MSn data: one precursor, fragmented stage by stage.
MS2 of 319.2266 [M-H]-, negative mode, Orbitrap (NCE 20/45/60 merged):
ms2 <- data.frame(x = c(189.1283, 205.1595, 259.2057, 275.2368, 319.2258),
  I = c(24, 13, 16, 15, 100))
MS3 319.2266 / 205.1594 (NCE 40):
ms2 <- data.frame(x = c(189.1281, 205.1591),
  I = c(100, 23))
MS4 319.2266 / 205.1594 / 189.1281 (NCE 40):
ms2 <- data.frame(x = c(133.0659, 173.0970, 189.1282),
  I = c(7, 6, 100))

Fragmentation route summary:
C20H31O3-, minus C6H10O2 gives C14H21O-, minus CH4 gives C13H17O-
Question: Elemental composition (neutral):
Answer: C20H32O3
Question: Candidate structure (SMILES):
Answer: CC1=CC(=O)C2C(C)(C)CCCC2(C)C1CCC(C)CC(=O)O
Question: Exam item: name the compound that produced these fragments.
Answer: 6-Oxocativic acid
